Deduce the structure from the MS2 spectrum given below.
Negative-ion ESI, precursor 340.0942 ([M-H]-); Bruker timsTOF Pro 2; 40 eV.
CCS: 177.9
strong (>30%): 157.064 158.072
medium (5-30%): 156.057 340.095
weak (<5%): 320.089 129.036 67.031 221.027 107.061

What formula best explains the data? C15H17F2N3O2S. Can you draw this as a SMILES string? c1cc(NS(=O)(=O)CC2CCC(F)(F)C2)cc(-n2ccnc2)c1. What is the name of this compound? 1-(3,3-difluorocyclopentyl)-N-[3-(1H-imidazol-1-yl)phenyl]methanesulfonamide.
